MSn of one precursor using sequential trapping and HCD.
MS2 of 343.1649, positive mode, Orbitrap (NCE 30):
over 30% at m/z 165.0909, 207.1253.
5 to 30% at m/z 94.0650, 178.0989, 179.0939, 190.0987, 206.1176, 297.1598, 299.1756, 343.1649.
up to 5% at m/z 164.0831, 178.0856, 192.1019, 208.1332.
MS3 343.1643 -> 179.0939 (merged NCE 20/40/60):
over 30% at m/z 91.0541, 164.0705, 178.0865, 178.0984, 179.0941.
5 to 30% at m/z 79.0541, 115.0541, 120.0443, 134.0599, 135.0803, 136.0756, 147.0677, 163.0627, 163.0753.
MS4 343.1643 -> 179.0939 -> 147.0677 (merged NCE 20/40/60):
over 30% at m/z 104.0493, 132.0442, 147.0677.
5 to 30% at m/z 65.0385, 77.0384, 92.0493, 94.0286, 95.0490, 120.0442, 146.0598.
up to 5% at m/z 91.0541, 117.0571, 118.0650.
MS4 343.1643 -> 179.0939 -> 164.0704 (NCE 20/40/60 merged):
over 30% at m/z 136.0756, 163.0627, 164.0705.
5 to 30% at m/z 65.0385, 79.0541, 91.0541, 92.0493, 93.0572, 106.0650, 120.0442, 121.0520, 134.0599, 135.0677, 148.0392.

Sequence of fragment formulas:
C19H23N2O4+ -(C9H10NO2)-> C10H13NO2+ -(CH4O)-> C9H9NO+
C19H23N2O4+ -(C9H10NO2)-> C10H13NO2+ -(CH3)-> C9H10NO2+
ADDUCT: [M+H]+
FORMULA: C19H22N2O4
SMILES: COc1cc2c(cc1OC)CCN(C(C(=O)O)c1cccnc1)CC2
